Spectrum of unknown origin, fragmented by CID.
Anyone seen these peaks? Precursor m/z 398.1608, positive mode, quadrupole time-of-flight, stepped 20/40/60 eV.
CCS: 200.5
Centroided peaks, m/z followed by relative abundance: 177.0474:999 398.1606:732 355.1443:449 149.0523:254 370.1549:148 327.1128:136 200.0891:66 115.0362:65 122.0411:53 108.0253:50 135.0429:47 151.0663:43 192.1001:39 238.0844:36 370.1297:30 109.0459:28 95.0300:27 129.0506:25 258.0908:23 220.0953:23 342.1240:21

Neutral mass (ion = [M+H]+): 398.1608 - 1.0073 = 397.1535 Da.
Formula: C18H19F4N5O, +2.4 ppm, RDBE 10 (one of 108 candidates at 10 ppm).
Sub-formulas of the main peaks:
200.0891 C10H12F2NO+, loss of C8H8F2N4
192.1001 C9H13F3N+, loss of C9H7FN4O
135.0429 C6H6F3+, loss of C12H14FN5O
Each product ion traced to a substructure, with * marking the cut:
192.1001 *N1CCC(C(F)(F)F)C2(CCC2)C1
135.0429 *C(C(F)(F)F)C1(*)CCC1
With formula C18H19F4N5O, the structure that explains the spectrum is Cc1nnnn1-c1ccc(C(=O)N2CCC(C(F)(F)F)C3(CCC3)C2)c(F)c1.
